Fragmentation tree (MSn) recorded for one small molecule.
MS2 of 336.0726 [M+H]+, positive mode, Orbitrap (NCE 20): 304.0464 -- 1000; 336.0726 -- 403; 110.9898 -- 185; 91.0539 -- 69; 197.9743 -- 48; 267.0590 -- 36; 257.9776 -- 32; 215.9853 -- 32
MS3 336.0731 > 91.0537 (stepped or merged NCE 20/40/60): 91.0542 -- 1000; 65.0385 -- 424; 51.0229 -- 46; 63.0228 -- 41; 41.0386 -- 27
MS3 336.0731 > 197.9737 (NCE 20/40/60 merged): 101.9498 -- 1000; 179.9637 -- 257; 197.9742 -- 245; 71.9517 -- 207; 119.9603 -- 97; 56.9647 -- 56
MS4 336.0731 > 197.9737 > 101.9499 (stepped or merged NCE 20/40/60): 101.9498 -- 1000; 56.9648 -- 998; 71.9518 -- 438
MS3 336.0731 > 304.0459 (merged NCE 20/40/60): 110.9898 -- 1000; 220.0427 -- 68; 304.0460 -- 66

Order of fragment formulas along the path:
C16H18NO3S2+ -(CH4O)-> C15H14NO2S2+
- Candidate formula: C16H17NO3S2
- Assigned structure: COC(=O)c1c(NC(=O)c2cccs2)sc2c1CCC(C)C2
